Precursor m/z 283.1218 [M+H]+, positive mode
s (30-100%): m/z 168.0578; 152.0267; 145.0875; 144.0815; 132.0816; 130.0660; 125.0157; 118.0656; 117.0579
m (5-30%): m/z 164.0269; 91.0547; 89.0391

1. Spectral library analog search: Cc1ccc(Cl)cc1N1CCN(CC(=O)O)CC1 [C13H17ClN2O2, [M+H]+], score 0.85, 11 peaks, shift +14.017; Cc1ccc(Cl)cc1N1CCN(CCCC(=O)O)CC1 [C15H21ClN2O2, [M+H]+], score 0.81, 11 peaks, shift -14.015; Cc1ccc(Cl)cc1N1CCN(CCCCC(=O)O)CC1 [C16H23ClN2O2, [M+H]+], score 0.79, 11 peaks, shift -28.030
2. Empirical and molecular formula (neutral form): C14H19ClN2O2
3. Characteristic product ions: 125.0157 = chlorobenzyl
4. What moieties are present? carboxylic acid; tertiary amine; aniline nitrogen; benzene ring; piperazine; aryl chloride
5. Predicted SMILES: Cc1ccc(Cl)cc1N1CCN(CCC(=O)O)CC1
6. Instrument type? Bruker timsTOF Pro 2
7. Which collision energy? 60 eV
8. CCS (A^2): 168.0
